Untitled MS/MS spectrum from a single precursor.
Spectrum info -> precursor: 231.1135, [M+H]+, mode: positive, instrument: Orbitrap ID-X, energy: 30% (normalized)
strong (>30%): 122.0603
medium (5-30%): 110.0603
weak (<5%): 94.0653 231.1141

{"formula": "C13H14N2O2", "smiles": "Nc1ccc(O)c(Cc2cc(N)ccc2O)c1", "name": "2,2'-Methylenebis(4-aminophenol)"}
